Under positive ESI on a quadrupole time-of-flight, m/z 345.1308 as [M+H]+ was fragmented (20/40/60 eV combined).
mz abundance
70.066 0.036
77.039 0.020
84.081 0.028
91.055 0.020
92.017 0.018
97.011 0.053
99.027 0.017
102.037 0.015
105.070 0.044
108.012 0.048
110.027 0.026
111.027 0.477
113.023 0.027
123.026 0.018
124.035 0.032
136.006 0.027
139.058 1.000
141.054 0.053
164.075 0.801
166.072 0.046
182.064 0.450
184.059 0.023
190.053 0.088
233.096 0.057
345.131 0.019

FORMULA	C15H24N2O3S2
NAME	2,3-dimethyl-N-[1-(5-methylthiophen-2-yl)propan-2-yl]-1,1-dioxo-1lambda6-thiomorpholine-4-carboxamide
SMILES	Cc1ccc(CC(C)NC(=O)N2CCS(=O)(=O)C(C)C2C)s1
